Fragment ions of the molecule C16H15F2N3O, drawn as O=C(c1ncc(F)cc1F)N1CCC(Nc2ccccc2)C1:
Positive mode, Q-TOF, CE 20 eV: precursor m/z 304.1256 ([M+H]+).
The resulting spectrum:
S (30-100%) at m/z 211.068 [C10H9F2N2O+], 304.126 [C16H16F2N3O+].
M (5-30%) at m/z 118.065 [C8H8N+], 142.010 [C6H2F2NO+], 276.094 [C14H12F2N3O+].
W (0-5%) at m/z 70.065 [C4H8N+], 146.097 [C10H12N+], 159.037 [C6H5F2N2O+], 171.036 [C7H5F2N2O+], 258.084 [C14H10F2N3+].
CCS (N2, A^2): 166.8
